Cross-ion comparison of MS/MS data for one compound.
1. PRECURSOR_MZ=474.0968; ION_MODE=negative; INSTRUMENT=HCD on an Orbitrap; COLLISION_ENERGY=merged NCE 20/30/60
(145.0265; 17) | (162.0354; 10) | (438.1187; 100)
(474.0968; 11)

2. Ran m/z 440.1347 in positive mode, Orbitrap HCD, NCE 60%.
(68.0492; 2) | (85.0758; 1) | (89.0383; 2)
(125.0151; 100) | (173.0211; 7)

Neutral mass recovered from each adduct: 439.1274 from 474.0968 as [M+Cl]-, 439.1274 from 440.1347 as [M+H]+.
Candidate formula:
C21H21ClF3N3O2
What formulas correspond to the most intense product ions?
from the [M+Cl]- precursor, 438.1187 C21H20ClF3N3O2-; 145.0265 C7H4F3-
Can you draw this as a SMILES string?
O=C(CNC(=O)c1cccc(C(F)(F)F)c1)NC1CCN(Cc2ccc(Cl)cc2)C1
Annotated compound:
CCR2 antagonist 4
